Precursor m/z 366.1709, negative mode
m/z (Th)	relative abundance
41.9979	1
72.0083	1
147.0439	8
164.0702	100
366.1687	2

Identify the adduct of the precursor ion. [M-H]-. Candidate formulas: C22H25NO4 (-0.5 ppm), C15H25N7O2S (-2.4 ppm), C9H24F3N7O5 (-2.5 ppm), C17H28F3NO2S (-3.0 ppm), C17H34ClNOS2 (+3.1 ppm); 27 CHNOPSFCl formulas within 5 ppm. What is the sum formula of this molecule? C22H25NO4. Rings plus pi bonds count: 11. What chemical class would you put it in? Organic acids and derivatives > Carboxylic acids and derivatives. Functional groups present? carboxylic acid; amide; benzene ring. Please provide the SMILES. CC1(C)CCc2cc(CC(=O)NC(Cc3ccccc3)C(=O)O)ccc2O1. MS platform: Orbitrap ID-X. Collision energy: 30% (normalized).
